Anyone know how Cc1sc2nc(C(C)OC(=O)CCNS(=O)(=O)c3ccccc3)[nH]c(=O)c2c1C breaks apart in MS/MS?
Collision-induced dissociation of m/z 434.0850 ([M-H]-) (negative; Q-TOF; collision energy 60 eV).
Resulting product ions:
# 30-100%
92.0503 156.0123 [C6H6NO2S-] 205.0444 [C10H9N2OS-]
# 5-30%
78.9728 [HNO2S-] 79.9808 [H2NO2S-] 179.0281 [C8H7N2OS-] 223.0542 [C10H11N2O2S-]
# 0-5%
63.9622 [O2S-]
Ion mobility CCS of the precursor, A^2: 274.2
